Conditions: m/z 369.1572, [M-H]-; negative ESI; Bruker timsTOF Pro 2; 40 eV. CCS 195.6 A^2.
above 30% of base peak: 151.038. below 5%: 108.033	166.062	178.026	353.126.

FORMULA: C19H22N4O4
FRAGMENTS: 178.026 C7H4N3O3-, 108.033 C5H4N2O-
GROUPS: amide, methoxy, urea, benzene ring, pyridine, morpholine
NAME: 3-benzyl-N-(5-carbamoyl-6-methoxypyridin-3-yl)morpholine-4-carboxamide
SMILES: COc1ncc(NC(=O)N2CCOCC2Cc2ccccc2)cc1C(N)=O
